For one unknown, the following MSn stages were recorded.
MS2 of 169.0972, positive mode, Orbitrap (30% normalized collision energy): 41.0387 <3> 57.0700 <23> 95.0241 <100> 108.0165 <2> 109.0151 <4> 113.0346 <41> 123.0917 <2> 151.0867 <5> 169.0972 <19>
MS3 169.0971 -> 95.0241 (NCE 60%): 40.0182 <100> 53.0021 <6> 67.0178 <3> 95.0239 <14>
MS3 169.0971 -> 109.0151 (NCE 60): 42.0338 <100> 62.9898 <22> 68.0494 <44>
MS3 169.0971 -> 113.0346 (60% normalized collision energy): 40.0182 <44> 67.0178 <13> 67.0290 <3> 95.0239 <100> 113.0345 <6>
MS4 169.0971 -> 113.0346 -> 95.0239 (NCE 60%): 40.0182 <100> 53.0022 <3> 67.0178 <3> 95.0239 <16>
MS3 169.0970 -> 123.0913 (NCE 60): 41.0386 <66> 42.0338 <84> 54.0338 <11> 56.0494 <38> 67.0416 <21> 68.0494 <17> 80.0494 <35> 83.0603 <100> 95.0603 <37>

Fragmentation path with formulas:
C8H13N2O2+ -(C4H10O)-> C4H3N2O+
C8H13N2O2+ -(C3H10N)-> C5H3NO2+
C8H13N2O2+ -(C4H8)-> C4H5N2O2+ -(H2O)-> C4H3N2O+
C8H13N2O2+ -(CH2O2)-> C7H11N2+
ADDUCT	[M+H]+
FORMULA	C8H12N2O2
SMILES	OC(=O)c1ccn(C(C)CC)n1
